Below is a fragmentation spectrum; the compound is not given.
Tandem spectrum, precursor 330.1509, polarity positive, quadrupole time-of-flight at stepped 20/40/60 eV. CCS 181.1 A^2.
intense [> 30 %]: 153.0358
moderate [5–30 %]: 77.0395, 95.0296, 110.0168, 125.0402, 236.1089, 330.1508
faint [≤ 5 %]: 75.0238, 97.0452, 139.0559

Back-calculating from [M+H]+, 330.1509 - 1.0073 yields a neutral mass of 329.1436 Da.
Note: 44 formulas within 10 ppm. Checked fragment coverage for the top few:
C12H20FN7OS +0.7 ppm, 100%
C16H21F2NO4 -0.7 ppm, 100%
C19H20FNO3 +2.7 ppm, 100%
C12H17F2N7O2 +7.4 ppm, 100%
Tied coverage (C19H20FNO3 / C16H21F2NO4). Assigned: C19H20FNO3 | +2.7 ppm | RDBE 10
Explaining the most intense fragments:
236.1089 C13H15FNO2+, loss of C6H6O
153.0358 C8H6FO2+, loss of C11H15NO
125.0402 C7H6FO+, loss of C12H15NO2
110.0168 C6H3FO+, loss of C13H18NO2
95.0296 C6H4F+, loss of C13H17NO3
Q: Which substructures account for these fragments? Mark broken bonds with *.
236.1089 *C1CCN(C(=O)c2ccc(F)c(OC)c2)CC1
153.0358 *C(=O)c1ccc(F)c(OC)c1
125.0402 *c1ccc(F)c(OC)c1
110.0168 *Oc1cc(*)ccc1F
Hence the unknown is COc1cc(C(=O)N2CCC(Oc3ccccc3)CC2)ccc1F, corresponding to C19H20FNO3.
